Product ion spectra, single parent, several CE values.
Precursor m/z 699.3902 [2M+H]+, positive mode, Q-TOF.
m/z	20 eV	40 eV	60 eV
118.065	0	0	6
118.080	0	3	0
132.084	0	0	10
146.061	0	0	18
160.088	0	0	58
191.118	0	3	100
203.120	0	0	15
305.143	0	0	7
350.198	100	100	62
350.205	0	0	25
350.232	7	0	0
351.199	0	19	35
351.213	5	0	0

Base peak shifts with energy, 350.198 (C20H24N5O+) first, then 191.118 (C11H15N2O+) at the top of the ramp.
Determine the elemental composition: C20H23N5O. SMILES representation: CCN1C(=O)CC(CNc2nc(C)cc(C)c2C#N)C1c1cccnc1.
